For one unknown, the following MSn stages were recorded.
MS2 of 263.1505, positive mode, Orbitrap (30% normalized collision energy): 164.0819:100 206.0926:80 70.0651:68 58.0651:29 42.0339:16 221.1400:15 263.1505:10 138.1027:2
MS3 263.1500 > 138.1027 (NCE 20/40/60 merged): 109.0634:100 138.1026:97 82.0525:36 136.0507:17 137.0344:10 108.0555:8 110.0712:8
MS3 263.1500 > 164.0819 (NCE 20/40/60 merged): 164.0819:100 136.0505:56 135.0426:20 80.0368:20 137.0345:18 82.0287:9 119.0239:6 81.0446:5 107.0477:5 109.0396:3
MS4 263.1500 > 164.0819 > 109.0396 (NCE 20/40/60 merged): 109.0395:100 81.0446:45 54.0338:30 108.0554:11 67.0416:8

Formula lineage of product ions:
C13H19N4O2+ -(C6H7NO2)-> C7H12N3+
C13H19N4O2+ -(C5H9NO)-> C8H10N3O+ -(C3H5N)-> C5H5N2O+
{"adduct": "[M+H]+", "formula": "C13H18N4O2", "smiles": "CCN(C(C)=O)c1ccc(NC(=O)NC2CC2)cn1"}
